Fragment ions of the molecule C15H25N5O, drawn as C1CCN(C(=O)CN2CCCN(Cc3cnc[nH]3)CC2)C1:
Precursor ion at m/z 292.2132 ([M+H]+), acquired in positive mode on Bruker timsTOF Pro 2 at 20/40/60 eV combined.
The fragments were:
292.2138	100	C15H26N5O+
212.1768	88	C11H22N3O+
113.1083	32	C6H13N2+
81.0455	15	C4H5N2+
193.1457	7	C10H17N4+
84.0814	5	C5H10N+
112.1002	3	C6H12N2+
124.0879	3	C6H10N3+
Collision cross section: 169.8
